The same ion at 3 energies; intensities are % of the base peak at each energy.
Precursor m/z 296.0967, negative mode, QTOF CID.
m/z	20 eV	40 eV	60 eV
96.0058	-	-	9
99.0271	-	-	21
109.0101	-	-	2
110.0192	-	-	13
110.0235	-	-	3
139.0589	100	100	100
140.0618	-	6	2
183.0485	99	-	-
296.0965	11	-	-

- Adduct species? [M-H]-
- What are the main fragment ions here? 139.0589 C8H11S-; 110.0192 C6H6S-; 99.0271 C5H7S-
- Based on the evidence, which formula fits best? C14H19NO4S
- Identify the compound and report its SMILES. CCCc1cc(C(=O)N2CCOCC2C(=O)O)sc1C
